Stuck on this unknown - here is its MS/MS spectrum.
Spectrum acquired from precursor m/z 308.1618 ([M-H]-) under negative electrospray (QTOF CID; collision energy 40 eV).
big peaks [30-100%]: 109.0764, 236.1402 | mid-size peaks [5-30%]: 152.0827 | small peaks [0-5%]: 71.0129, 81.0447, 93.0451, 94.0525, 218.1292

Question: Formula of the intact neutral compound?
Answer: C15H23N3O4
Question: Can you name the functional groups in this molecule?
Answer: carboxylic acid; amide; pyrazole
Question: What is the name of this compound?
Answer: 3-{N-[(oxolan-2-yl)methyl]-1-[5-(propan-2-yl)-1H-pyrazol-3-yl]formamido}propanoic acid
Question: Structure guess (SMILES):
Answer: O1CCCC1CN(CCC(=O)O)C(=O)c1cc(C(C)C)[nH]n1
